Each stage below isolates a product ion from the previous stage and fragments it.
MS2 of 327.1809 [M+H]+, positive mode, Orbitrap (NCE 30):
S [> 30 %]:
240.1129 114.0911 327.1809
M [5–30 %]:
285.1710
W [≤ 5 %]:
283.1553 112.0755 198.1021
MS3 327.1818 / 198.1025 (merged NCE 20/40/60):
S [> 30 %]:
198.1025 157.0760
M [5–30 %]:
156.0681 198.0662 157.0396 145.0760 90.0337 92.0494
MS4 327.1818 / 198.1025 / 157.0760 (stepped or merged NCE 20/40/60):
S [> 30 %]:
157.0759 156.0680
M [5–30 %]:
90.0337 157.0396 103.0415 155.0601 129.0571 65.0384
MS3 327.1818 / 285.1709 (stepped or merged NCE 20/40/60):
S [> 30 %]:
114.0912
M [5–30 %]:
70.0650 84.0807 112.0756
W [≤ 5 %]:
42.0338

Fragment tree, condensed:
C18H23N4O2+, minus C6H11NO2 gives C12H12N3+, minus C2H3N gives C10H9N2+
C18H23N4O2+, minus C2H2O gives C16H21N4O+
formula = C18H22N4O2
smiles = CC(=O)c1c(C)nn2c3ccccc3n(CCN3CCOCC3)c12
